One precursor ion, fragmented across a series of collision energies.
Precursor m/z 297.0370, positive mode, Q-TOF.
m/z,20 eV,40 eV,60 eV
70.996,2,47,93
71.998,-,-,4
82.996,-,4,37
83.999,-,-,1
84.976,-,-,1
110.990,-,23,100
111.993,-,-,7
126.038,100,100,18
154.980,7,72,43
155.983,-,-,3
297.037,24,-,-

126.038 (C6H8NS+) rules the low-energy spectrum, and 110.990 (C5H3OS+) rules the high-energy one.
Question: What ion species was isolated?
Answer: [M+H]+
Question: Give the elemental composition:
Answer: C12H12N2O3S2
Question: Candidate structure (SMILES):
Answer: CCc1nc(CNC(=O)c2ccc(C(=O)O)s2)cs1
Question: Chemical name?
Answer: 5-{[(2-ethyl-1,3-thiazol-4-yl)methyl]carbamoyl}thiophene-2-carboxylic acid
